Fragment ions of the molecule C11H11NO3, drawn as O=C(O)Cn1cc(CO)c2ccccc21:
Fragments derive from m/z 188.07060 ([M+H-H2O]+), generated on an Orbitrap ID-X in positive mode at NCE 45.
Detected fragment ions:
m/z;intensità;assegnazione
105.06955;6;
115.05388;25;C9H7+
117.05697;36;C8H7N+
130.06485;23;C9H8N+
132.08043;70;C9H10N+
142.06487;15;C10H8N+
143.07262;100;C10H9N+
160.07539;16;C10H10NO+
